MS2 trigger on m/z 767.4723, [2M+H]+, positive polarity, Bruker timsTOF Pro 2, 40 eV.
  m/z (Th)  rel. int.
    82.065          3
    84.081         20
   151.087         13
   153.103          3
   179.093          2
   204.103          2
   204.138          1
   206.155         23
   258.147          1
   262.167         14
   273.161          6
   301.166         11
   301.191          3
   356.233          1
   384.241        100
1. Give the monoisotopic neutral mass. 383.2321
2. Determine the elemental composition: C21H29N5O2
3. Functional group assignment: amide, secondary amine, benzene ring, piperidine
4. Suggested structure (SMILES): Cc1cccc(C)c1OC1CCN(C(=O)c2cn(C3CCNCC3)nn2)CC1
5. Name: 4-(2,6-dimethylphenoxy)-1-[1-(piperidin-4-yl)-1H-1,2,3-triazole-4-carbonyl]piperidine
